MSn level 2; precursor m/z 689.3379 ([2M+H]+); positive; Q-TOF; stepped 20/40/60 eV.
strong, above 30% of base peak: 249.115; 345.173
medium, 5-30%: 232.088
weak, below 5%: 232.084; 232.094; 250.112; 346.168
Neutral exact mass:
344.1649
Which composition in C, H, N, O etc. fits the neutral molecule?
C18H21FN4O2
Note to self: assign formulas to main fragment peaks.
249.115 C12H14FN4O+, 232.088 C12H11FN3O+
In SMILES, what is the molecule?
CC(C)c1nc(C(=O)NC2C=CC(CO)C2)nn1-c1cccc(F)c1
